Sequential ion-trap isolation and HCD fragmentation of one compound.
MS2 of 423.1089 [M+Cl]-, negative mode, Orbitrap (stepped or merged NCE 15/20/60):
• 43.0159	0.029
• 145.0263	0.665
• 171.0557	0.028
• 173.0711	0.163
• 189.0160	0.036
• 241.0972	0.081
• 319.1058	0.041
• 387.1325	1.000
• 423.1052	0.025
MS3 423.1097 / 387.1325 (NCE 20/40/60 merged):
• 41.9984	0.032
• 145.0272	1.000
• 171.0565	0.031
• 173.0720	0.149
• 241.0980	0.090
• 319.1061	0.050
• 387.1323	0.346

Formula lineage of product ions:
C21H19ClF3N2O2-, minus ClH gives C21H18F3N2O2-
FORMULA: C21H19F3N2O2
SMILES: c12cc(NC(=O)c3ccc(C(F)(F)F)cc3)ccc1CCCN2C(=O)C1CC1
